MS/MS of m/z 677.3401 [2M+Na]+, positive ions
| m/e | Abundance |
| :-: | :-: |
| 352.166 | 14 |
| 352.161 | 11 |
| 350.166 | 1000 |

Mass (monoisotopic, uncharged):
327.1758
Molecular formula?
C16H23F2N3O2
Instrument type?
Bruker timsTOF Pro 2
Collision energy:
40 eV
CCS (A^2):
247.3
